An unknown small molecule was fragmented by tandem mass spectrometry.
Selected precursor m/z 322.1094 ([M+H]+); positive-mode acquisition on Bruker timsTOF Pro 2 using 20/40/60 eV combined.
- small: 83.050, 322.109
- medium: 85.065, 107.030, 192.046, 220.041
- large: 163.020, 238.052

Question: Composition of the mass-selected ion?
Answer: C16H17FNO5+
Question: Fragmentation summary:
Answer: 238.052 C11H9FNO4+, 220.041 C11H7FNO3+, 192.046 C10H7FNO2+, 163.020 C9H4FO2+, 107.030 C7H4F+
Question: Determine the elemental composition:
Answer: C16H16FNO5
Question: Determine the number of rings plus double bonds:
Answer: 9
Question: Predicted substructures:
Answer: carboxylic acid; amide; benzene ring; furan; aryl fluoride
Question: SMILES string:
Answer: C(=O)(c1cc2cc(F)ccc2o1)N(CC(=O)O)C1CCOCC1
